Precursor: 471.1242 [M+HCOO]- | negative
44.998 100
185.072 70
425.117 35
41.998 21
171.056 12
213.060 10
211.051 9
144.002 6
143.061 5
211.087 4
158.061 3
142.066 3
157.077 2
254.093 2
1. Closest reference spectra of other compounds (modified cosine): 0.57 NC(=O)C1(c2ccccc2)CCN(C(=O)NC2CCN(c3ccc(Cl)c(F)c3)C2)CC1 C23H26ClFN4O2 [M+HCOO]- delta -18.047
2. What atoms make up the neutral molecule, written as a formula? C22H20ClFN4O2
3. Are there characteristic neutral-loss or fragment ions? 41.998 = cyanate
4. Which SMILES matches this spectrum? n1(CC(=O)N2CCN(c3ccc(F)c(Cl)c3)CC2)cnc(-c2ccccc2)cc1=O
5. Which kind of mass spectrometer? Orbitrap ID-X, MSn scans merged into one pseudo-MS2
6. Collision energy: NCE 15/20/40/60 merged
